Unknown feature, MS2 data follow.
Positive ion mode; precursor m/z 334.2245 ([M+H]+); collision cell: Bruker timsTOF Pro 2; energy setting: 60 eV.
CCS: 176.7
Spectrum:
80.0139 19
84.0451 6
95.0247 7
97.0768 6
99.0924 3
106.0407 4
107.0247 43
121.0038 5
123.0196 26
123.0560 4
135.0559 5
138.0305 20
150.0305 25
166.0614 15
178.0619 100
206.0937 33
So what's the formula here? C17H27N5O2
Identify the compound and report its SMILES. CCn1cc(C#N)c(=O)n(CCCN2CCN(C(C)C)CC2)c1=O
